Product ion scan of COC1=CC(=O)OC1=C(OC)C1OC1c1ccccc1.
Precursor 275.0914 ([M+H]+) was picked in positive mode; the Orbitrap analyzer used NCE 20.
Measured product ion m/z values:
big peaks, > 30 % at m/z 243.065, 215.070, 105.033, 121.065.
mid-size peaks, 5–30 % at m/z 275.092, 171.081, 157.049, 257.081.
